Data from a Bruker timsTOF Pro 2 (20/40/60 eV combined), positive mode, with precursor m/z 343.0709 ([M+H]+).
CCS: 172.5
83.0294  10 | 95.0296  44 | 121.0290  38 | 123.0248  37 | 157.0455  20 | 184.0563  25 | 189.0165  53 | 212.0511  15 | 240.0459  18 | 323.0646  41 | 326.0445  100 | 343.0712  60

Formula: C15H10F4N2O3
Neutral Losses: H3N (ammonia) to 326.0445; FH (hydrogen fluoride) to 323.0646
Smiles: NC(=O)c1cc(NC(=O)c2ccccc2OC(F)(F)F)ccc1F
